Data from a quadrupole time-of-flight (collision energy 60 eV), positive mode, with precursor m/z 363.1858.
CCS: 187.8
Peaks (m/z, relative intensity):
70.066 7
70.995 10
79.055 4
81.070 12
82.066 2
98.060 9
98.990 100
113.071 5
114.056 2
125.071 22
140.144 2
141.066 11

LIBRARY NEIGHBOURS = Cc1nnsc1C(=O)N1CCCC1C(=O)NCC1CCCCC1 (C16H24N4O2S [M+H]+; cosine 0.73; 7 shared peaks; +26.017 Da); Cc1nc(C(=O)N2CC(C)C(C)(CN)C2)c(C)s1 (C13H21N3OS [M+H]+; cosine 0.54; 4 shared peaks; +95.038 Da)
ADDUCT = [M+H]+
FORMULA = C18H26N4O2S
DIAGNOSTIC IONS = 70.066 = pyrrolinium (proline/pyrrolidine immonium)
SMILES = Cc1nnsc1C(=O)N1CCCC1C(=O)N1CCCC1C1CCCC1
